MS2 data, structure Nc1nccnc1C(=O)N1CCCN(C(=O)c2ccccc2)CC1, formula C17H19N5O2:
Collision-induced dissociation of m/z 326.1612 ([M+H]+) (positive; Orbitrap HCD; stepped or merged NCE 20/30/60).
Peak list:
Peak;ProductMz;Relative intensity %;label
1;105.033;100;C7H5O+
2;95.049;40;C6H7O+
3;101.107;39;C5H13N2+
4;326.161;38;C17H20N5O2+
5;226.061;11;
6;77.038;6;C6H5+
7;94.040;2;C4H4N3+
8;53.038;2;C4H5+
9;58.065;2;C3H8N+
